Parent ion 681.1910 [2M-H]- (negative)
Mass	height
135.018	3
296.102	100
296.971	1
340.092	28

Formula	C15H14F3N3O3
Fragments	135.018 C4H2F3N2-
Groups	carboxylic acid; amide; benzene ring; pyrazole; trifluoromethyl
Smiles	c1cc(C(F)(F)F)nn1C(C)C(=O)Nc1cccc(CC(=O)O)c1
Instrument	Bruker timsTOF Pro 2
Collision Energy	40 eV
Ccs	246.1
